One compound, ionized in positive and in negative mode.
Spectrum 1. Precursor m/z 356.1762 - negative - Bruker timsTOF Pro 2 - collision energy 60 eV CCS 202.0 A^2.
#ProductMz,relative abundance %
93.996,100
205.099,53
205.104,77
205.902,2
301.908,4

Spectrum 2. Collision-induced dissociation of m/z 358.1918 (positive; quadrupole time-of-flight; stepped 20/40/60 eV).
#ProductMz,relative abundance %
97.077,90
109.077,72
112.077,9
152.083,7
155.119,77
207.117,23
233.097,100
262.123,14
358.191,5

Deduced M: 357.1835 from 356.1762 as [M-H]-, 357.1845 from 358.1918 as [M+H]+.
formula	C15H27N5O3S
fragments	from the [M-H]- precursor, 93.996 CH4NO2S-
smiles	C1CCN(C(=O)NCc2cnn(C)c2C)C(CCNS(C)(=O)=O)C1
